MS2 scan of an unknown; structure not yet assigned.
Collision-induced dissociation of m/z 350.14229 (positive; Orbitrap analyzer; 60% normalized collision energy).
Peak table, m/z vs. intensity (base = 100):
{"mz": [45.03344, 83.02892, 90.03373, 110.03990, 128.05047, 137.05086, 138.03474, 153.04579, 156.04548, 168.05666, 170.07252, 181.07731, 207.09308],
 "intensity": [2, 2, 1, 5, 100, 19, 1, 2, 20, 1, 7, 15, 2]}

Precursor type [M+H]+; M(neutral) = 350.14229 - 1.0073 = 349.1350 Da.
Accurate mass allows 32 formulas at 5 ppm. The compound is C16H17F2N5O2 (-0.1 ppm, 10 rings plus double bonds).
Assigned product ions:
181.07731 C9H10FN2O+, loss of C7H8FN3O
170.07252 C7H9FN3O+, loss of C9H9FN2O
137.05086 C7H6FN2+, loss of C9H12FN3O2
110.03990 C6H5FN+, loss of C10H13FN4O2
Matched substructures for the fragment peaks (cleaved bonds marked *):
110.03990 *c1cc(C)c(F)cn1
The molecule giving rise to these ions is c1c(C(=O)N2CCN(c3nc(C)c(F)c(=O)[nH]3)CC2)ncc(F)c1C (C16H17F2N5O2).
